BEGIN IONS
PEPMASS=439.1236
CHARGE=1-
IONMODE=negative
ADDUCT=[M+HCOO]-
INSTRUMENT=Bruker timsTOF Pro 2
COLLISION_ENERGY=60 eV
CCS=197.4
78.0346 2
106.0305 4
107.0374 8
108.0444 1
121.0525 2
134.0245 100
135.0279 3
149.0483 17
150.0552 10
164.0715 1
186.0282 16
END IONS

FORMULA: C18H17F3N4O3
NAME: N-(4-{2-hydroxy-3-[3-(trifluoromethyl)-1H-pyrazolo[4,3-c]pyridin-1-yl]propoxy}phenyl)acetamide
SMILES: c12ccncc1c(C(F)(F)F)nn2CC(O)COc1ccc(NC(C)=O)cc1
